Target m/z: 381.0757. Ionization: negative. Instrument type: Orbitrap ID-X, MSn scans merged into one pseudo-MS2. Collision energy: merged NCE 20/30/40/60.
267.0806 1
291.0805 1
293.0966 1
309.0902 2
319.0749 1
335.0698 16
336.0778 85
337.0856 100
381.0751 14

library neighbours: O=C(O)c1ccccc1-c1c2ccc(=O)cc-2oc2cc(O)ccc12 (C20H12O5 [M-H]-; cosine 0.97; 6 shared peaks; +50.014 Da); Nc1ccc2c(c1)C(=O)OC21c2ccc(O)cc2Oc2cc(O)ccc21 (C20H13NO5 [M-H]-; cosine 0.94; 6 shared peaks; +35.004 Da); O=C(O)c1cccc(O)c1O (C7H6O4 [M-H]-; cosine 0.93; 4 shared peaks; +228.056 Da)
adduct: [M-H]-
candidate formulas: C17H19FN2O3S2 (+2.3 ppm), C14H15ClF4N4O2 (+2.6 ppm), C24H14O5 (-3.0 ppm); 95 CHNOPSFCl formulas within 5 ppm
formula: C24H14O5
fragments: 337.0856 C23H13O3-, 336.0778 C23H12O3-, 335.0698 C23H11O3-
neutral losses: CO2 (carbon dioxide) to 337.0856; CH2O2 (formic acid (or H2O + CO)) to 335.0698
class: 1-benzopyrans
name: Resorcinolnaphthalein
smiles: c12cc(O)ccc1C1(OC(=O)c3cccc4cccc1c34)c1ccc(O)cc1O2
